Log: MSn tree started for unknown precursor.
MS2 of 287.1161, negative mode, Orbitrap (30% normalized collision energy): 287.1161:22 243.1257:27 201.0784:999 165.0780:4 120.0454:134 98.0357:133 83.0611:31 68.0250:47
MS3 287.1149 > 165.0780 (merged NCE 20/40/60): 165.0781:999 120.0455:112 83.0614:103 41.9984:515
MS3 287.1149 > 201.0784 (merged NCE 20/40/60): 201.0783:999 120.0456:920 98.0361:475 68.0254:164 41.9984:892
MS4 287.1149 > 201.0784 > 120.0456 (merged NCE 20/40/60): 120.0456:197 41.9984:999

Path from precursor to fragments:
C14H15N4O3- -(C7H6O2)-> C7H9N4O-
C14H15N4O3- -(C4H6O2)-> C10H9N4O- -(C3H3N3)-> C7H6NO-
1. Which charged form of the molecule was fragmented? [M-H]-
2. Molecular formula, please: C14H16N4O3
3. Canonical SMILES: CC(C)n1ncnc1CNC(=O)c1cccc(C(=O)O)c1
